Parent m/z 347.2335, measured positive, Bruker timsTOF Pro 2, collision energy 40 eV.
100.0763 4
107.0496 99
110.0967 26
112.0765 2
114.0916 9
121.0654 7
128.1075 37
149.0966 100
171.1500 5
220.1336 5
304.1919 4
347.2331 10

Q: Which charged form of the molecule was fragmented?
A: [M+H]+
Q: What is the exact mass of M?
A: 346.2256
Q: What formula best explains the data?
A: C20H30N2O3
Q: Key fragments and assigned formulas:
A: 149.0966 C10H13O+, 128.1075 C7H14NO+, 114.0916 C6H12NO+, 110.0967 C7H12N+, 107.0496 C7H7O+
Q: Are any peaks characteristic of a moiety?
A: 107.0496 = hydroxybenzyl; 100.0763 = methylene-morpholinium
Q: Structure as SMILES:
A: CN1CCC2(CC1)CN(C(=O)C(C)(C)Cc1ccc(O)cc1)CCO2
